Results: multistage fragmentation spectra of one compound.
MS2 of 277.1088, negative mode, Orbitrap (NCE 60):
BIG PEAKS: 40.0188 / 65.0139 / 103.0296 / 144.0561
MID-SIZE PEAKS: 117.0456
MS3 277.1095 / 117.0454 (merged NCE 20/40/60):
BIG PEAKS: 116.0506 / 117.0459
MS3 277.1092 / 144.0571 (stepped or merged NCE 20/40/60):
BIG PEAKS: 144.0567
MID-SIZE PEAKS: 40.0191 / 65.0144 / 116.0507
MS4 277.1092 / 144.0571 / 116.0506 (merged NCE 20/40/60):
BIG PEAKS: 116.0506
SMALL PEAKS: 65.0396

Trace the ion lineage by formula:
C16H13N4O-, minus C8H7NO gives C8H6N3-, minus N2 gives C8H6N-
- By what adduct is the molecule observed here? [M-H]-
- What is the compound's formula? C16H14N4O
- Translate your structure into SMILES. O=C(NCc1ccccc1)c1cc(-c2ccncc2)n[nH]1
